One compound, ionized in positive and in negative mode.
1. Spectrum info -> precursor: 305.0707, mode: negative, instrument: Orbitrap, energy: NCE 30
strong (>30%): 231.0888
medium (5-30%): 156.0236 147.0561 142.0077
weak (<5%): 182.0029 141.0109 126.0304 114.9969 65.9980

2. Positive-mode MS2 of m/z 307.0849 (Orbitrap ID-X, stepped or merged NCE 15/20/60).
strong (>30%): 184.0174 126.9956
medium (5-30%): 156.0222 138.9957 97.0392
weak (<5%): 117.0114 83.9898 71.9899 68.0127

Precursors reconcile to 306.0780 from 305.0707 as [M-H]-, 306.0776 from 307.0849 as [M+H]+.
Question: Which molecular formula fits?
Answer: C13H14N4O3S
Question: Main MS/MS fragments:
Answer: from the [M+H]+ precursor, 184.0174 C6H6N3O2S+, 156.0222 C5H6N3OS+, 138.9957 C5H3N2OS+, 126.9956 C4H3N2OS+, 97.0392 C4H5N2O+
Question: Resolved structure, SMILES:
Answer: COc1cccc(NC(=O)CSc2nc(=O)cc(N)[nH]2)c1
